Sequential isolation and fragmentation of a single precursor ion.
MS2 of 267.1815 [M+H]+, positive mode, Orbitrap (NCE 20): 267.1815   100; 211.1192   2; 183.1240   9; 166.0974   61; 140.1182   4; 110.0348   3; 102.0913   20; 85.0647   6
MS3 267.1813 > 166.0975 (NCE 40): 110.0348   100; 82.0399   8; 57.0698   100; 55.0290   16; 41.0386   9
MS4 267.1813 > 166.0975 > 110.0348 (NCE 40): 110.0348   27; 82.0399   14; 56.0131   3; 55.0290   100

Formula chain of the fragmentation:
C13H23N4O2+ -(C5H11NO)-> C8H12N3O+ -(C4H8)-> C4H4N3O+
- Candidate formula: C13H22N4O2
- Annotated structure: CC(C)Cn1cc(NC(=O)NC2(C)CCOC2)cn1
